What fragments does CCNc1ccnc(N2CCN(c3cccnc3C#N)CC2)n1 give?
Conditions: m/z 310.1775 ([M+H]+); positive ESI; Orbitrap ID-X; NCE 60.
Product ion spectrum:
MAJOR:
165.1134 [C8H13N4+]
MODERATE:
137.0820 [C6H9N4+]	146.0711 [C8H8N3+]	69.0445	94.0398 [C4H4N3+]	95.0602	163.0978 [C8H11N4+]	191.1291 [C10H15N4+]	122.0711 [C6H8N3+]	123.0915	97.0758	119.0601 [C7H7N2+]
